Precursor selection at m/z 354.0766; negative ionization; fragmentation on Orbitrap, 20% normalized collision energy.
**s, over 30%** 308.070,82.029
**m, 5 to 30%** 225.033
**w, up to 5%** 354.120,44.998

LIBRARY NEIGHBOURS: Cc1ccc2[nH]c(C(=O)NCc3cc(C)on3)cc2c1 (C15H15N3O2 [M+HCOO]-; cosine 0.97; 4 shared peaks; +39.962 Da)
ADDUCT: [M+HCOO]-
NEUTRAL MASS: 309.0783
FORMULA: C13H15N3O4S
